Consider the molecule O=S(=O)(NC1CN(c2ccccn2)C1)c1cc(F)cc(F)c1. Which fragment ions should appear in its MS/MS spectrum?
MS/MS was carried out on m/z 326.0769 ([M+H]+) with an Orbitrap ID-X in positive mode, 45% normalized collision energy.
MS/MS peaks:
abundant (over 30%): 107.0601 [C6H7N2+]
less abundant (5 to 30%): 94.0523 [C5H6N2+] 119.0602 [C7H7N2+] 120.0680 [C7H8N2+] 133.0758 [C8H9N2+] 326.0769 [C14H14F2N3O2S+]
low abundance (up to 5%): 96.0442 121.0757 [C7H9N2+]
